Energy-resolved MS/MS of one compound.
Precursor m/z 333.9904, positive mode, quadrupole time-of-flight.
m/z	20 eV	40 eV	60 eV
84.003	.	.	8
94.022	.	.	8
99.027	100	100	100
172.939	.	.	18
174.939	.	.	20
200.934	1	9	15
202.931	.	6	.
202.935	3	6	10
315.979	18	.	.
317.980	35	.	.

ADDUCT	[M+H]+
FRAGMENTS	315.979 C12H12BrFNOS+; 172.939 C6H3BrF+; 99.027 C5H7S+
FORMULA	C12H13BrFNO2S
SMILES	O=C(NCC1(O)CCSC1)c1cc(Br)ccc1F
